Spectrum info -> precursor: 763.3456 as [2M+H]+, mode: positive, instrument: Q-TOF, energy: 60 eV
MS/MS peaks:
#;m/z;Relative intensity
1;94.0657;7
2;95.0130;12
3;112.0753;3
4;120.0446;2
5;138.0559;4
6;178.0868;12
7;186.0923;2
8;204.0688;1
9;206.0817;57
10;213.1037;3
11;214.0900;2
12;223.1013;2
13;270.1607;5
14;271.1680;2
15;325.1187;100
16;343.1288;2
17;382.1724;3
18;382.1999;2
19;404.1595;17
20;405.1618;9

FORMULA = C21H23N3O4
FRAGMENTS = 325.1187 C18H17N2O4+; 206.0817 C11H12NO3+; 95.0130 C5H3O2+
SMILES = O=C(NC1CC1)c1cccc(NC(=O)C2CCCN(C(=O)c3ccco3)C2)c1
